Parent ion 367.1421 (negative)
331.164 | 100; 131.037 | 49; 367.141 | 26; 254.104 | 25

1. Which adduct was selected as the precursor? [M+Cl]-
2. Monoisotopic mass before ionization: 332.1736
3. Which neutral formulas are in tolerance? C14H28F3O3P (-0.4 ppm), C18H24N2O4 (-2.7 ppm), C18H30ClFS (-4.2 ppm); 18 CHNOPSFCl formulas within 5 ppm
4. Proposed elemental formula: C18H24N2O4
5. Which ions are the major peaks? 331.164 C18H23N2O4-; 131.037 C8H5NO-
6. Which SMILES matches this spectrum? COc1ccc2cc(C(=O)NCC3(OCCO)CCCC3)[nH]c2c1
7. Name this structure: N-((1-(2-hydroxyethoxy)cyclopentyl)methyl)-6-methoxy-1H-indole-2-carboxamide
8. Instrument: Orbitrap ID-X
9. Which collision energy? NCE 15/20/60 merged
